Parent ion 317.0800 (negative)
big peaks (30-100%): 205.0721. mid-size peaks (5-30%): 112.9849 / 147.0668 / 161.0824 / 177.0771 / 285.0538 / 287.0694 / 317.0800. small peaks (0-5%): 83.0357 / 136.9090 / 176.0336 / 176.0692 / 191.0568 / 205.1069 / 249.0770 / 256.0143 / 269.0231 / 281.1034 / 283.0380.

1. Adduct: [M-H]-
2. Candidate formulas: C15H23ClOS2 (-1.9 ppm), C10H20FO8P (-2.2 ppm), C15H15ClN4O2 (-3.4 ppm), C16H18N2OS2 (+3.8 ppm); 38 CHNOPSFCl formulas within 5 ppm
3. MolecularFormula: C15H15ClN4O2
4. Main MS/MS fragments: 287.0694 C14H12ClN4O-; 285.0538 C14H10ClN4O-; 205.0721 C9H9N4O2-
5. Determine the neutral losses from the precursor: CH2O (formaldehyde) to 287.0694, CH4O (methanol) to 285.0538
6. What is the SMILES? C(=O)(OC)C1=C(CC)N=C2N=CNN2C1c1ccccc1Cl
7. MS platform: Orbitrap ID-X
8. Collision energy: 30% (normalized)
